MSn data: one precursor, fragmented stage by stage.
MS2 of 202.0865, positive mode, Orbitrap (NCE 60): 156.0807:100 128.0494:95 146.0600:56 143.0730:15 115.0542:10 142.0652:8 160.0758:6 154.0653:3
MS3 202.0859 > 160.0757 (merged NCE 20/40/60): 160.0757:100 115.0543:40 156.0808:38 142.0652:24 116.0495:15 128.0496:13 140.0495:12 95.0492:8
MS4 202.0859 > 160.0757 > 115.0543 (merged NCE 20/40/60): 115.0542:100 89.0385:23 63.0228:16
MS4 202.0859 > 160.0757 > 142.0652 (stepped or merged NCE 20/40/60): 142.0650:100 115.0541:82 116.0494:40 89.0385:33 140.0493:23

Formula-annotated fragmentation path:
C12H12NO2+ -(C2H2O)-> C10H10NO+ -(CH3NO)-> C9H7+
C12H12NO2+ -(C2H2O)-> C10H10NO+ -(H2O)-> C10H8N+
adduct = [M+H]+
formula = C12H11NO2
smiles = O=C(O)CCc1ccc2ccccc2n1
name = 2-quinolinepropanoic acid
